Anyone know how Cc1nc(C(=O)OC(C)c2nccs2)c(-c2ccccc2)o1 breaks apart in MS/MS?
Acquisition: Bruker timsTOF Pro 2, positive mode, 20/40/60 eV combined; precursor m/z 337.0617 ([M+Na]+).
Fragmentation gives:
337.0610[677], 227.0567[24], 226.0478[999], 182.0587[378], 115.0580[20], 112.0228[53]
CCS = 253.1
